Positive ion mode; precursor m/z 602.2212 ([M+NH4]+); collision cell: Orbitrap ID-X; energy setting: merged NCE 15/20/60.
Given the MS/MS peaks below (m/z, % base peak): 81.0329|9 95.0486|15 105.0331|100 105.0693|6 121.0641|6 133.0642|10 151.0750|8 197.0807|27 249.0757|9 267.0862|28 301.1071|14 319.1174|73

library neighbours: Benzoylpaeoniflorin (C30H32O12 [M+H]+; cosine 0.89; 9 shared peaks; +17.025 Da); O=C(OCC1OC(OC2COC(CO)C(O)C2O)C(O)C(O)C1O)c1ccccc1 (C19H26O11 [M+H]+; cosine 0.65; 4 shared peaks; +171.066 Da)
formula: C30H32O12
precursor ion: C30H36NO12+
diagnostic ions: 105.0331 = benzoyl
class: Prenol lipids
np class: Terpenoids > Monoterpenoids
groups: ester, lactone, alcohol, glycoside, benzene ring
smiles: CC12CC(O)C3CC1(OC1OC(COC(=O)c4ccccc4)C(O)C(O)C1O)C3(COC(=O)c1ccccc1)C(=O)O2
name: Benzoylalbiflorin
main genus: Paeonia
